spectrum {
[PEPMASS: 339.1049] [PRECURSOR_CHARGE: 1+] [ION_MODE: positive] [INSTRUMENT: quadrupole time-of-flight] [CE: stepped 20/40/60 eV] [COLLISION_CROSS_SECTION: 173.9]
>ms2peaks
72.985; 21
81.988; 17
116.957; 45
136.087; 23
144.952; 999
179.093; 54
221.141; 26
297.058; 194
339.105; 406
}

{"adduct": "[M+H]+", "neutral_mass": "338.0968", "formula": "C15H19ClN4OS", "precursor_ion": "C15H20ClN4OS+", "smiles": "CC(C)n1cnnc1C1CCN(C(=O)c2sccc2Cl)CC1"}
